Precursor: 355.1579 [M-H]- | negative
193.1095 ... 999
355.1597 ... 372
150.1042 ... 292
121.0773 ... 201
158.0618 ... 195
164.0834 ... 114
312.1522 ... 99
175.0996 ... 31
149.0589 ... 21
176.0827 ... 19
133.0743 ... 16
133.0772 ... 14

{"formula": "C19H21FN4O2", "smiles": "NC(=O)c1c[nH]c(C2CCN(C(=O)C3CC3c3ccccc3F)CC2)n1", "instrument": "Bruker timsTOF Pro 2", "collision_energy": "40 eV", "ccs": "195.6"}
